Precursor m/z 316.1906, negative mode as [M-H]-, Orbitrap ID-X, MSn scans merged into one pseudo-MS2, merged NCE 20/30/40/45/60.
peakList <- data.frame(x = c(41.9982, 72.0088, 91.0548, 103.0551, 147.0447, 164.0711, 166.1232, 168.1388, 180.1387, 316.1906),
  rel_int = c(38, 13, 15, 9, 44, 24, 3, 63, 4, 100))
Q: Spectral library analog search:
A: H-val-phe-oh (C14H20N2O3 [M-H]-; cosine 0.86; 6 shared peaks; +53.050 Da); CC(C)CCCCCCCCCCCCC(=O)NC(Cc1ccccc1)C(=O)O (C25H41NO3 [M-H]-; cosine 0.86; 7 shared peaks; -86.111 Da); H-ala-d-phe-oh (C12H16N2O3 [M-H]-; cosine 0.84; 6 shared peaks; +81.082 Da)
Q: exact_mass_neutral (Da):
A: 317.1991
Q: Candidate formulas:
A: C13H28N5O2P (-0.6 ppm), C14H28ClN5O (-1.1 ppm), C19H27NO3 (-3.8 ppm), C15H23N7O (+4.6 ppm); 9 CHNOPSFCl formulas within 5 ppm
Q: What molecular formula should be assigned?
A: C19H27NO3
Q: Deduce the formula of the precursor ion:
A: C19H26NO3-
Q: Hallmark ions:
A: 41.9982 = cyanate
Q: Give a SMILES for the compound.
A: CC(C)C1CCC(C(=O)NC(Cc2ccccc2)C(=O)O)CC1
Q: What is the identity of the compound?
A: nateglinide
